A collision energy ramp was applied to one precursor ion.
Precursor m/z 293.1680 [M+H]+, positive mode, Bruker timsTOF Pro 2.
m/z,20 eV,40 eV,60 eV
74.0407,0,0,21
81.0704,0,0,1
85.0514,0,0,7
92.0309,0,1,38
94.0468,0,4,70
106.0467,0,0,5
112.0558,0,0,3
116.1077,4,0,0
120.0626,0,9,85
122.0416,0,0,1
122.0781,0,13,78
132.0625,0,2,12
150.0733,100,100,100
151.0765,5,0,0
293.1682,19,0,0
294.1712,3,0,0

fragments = 150.0733 C6H10F2NO+; 132.0625 C6H8F2N+; 122.0781 C5H10F2N+; 120.0626 C5H8F2N+; 94.0468 C3H6F2N+; 92.0309 C3H4F2N+; 74.0407 C3H5FN+
formula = C13H22F2N2O3
smiles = O=C(NCC1CCCCO1)C1COCCN1CC(F)F
